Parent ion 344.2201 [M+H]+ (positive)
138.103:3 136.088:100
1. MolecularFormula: C17H25N7O
2. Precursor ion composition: C17H26N7O+
3. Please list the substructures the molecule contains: amide; tertiary amine; pyrrolidine; pyrazole; pyrimidine
4. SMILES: Cc1c(C2CN(Cc3cnc(N(C)C)nc3)CC2C(N)=O)cnn1C
5. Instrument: Bruker timsTOF Pro 2
6. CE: 20 eV
7. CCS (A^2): 188.9
